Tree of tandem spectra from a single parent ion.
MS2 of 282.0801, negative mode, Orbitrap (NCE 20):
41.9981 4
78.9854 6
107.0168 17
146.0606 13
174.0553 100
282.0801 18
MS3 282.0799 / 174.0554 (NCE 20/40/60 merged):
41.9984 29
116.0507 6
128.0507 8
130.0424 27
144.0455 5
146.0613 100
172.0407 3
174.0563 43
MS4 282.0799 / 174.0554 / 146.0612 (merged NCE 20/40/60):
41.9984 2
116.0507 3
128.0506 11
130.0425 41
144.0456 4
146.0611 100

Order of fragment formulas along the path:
C13H16NO4S-, minus C3H8O2S gives C10H8NO2-, minus CO gives C9H8NO-
Precursor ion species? [M-H]-. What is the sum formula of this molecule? C13H17NO4S. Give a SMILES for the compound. CC(C(=O)NC1c2ccccc2CC1O)S(C)(=O)=O.
